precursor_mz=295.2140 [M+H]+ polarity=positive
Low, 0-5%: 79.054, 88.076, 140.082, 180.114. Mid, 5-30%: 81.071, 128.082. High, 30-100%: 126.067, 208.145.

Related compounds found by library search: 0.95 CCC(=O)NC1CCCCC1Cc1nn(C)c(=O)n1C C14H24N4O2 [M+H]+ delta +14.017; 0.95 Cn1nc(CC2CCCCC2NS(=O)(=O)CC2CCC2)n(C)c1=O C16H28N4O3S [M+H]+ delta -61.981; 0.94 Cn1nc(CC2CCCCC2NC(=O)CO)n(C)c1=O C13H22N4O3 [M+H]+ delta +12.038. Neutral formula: C15H26N4O2. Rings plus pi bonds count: 5. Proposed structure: CC(C)C(=O)NC1CCCCC1Cc1nn(C)c(=O)n1C. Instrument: Bruker timsTOF Pro 2. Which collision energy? 40 eV. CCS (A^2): 172.8.
